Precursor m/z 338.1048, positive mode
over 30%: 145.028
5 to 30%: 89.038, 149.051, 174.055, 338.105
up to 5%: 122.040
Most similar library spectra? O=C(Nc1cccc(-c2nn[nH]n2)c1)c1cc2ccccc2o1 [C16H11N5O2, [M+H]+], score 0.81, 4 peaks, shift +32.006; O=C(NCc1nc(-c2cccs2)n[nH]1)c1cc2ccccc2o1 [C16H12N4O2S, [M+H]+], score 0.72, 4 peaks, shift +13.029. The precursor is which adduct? [M+H]+. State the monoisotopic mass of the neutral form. 337.0975. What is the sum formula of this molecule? C17H12FN5O2. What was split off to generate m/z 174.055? C7H5FN4. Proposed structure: O=C(NCc1nnnn1-c1ccc(F)cc1)c1cc2ccccc2o1. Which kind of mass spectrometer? Orbitrap ID-X. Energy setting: stepped or merged NCE 15/20/60.
